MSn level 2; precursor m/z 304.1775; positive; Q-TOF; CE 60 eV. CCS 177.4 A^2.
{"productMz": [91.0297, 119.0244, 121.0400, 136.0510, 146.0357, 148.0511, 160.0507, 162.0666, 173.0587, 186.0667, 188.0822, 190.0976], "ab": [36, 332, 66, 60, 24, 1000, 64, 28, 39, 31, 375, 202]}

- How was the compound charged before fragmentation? [M+H]+
- What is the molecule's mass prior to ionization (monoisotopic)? 303.1695
- Which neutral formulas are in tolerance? C15H21N5O2 (+2.3 ppm), C15H29NOS2 (+3.8 ppm), C12H25ClF3N3 (+4.3 ppm), C12H25N5O2S (-8.8 ppm), C10H19F2N9 (-9.6 ppm); 14 CHNOPSFCl formulas within 10 ppm
- what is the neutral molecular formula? C15H21N5O2
- List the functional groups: amide, urea, pyridine, pyrrolidine
- Which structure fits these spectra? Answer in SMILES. NC(=O)C1CCN(C(=O)Nc2ccc(N3CCCC3)nc2)C1
